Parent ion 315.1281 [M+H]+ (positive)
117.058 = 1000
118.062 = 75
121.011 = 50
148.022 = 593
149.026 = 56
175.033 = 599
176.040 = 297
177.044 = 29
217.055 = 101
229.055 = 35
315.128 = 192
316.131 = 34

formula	C16H18N4OS
fragments	229.055 C11H9N4S+; 217.055 C10H9N4S+
groups	benzene ring; imidazole
smiles	c1ccc(-c2cn3nc(NCC4CCOCC4)sc3n2)cc1
name	N-[(oxan-4-yl)methyl]-6-phenylimidazo[2,1-b][1,3,4]thiadiazol-2-amine
instrument	Bruker timsTOF Pro 2
collision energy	40 eV
ccs	181.8
